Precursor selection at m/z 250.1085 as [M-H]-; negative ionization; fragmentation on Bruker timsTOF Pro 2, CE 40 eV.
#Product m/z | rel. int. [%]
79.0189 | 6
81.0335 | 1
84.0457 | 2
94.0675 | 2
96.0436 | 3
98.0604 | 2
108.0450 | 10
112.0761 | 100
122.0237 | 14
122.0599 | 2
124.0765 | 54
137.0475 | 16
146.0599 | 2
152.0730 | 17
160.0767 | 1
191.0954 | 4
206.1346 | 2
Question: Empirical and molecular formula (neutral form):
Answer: C13H17NO4
Question: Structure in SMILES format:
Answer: Cc1oc(CN(C)C(=O)C2CC2C)cc1C(=O)O
